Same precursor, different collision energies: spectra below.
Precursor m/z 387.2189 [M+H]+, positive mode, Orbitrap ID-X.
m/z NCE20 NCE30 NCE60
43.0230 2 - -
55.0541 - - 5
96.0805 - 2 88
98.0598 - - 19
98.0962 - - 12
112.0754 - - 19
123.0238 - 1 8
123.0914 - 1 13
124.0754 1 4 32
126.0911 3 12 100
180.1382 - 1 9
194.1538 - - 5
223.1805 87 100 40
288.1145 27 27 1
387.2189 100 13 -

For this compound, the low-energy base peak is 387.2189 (C21H28FN4O2+) and the high-energy base peak is 126.0911 (C7H12NO+).
{"fragments": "288.1145 C15H15FN3O2+; 223.1805 C13H23N2O+; 126.0911 C7H12NO+; 124.0754 C7H10NO+; 123.0914 C7H11N2+; 112.0754 C6H10NO+; 98.0962 C6H12N+; 98.0598 C5H8NO+", "formula": "C21H27FN4O2", "smiles": "O=C(NC1CCCCC1)C1CCN(Cc2noc(-c3ccc(F)cc3)n2)CC1", "name": "N-cyclohexyl-1-{[5-(4-fluorophenyl)-1,2,4-oxadiazol-3-yl]methyl}piperidine-4-carboxamide"}
